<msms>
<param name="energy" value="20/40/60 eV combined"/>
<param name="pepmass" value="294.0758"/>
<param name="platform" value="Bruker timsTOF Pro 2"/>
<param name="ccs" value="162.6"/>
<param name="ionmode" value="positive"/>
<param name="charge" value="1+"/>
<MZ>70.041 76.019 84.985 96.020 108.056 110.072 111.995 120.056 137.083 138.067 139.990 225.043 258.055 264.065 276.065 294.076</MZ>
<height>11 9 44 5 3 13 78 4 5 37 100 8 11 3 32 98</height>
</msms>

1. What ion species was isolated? [M+H]+
2. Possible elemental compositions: C12H12ClN5O2 (+1.9 ppm), C11H12N5O3P (+2.6 ppm), C15H10F3NO2 (+7.4 ppm), C15H16FNS2 (-7.8 ppm); 50 CHNOPSFCl formulas within 10 ppm
3. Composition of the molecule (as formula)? C12H12ClN5O2
4. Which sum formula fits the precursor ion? C12H13ClN5O2+
5. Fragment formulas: 276.065 C12H11ClN5O+, 258.055 C12H9ClN5+, 139.990 C6H3ClNO+, 138.067 C6H8N3O+, 111.995 C5H3ClN+, 110.072 C5H8N3+, 76.019 C5H2N+, 70.041 C2H4N3+
6. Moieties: amide; pyridine; aryl chloride
7. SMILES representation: O=C(NC1CCOC1c1ncn[nH]1)c1ccncc1Cl
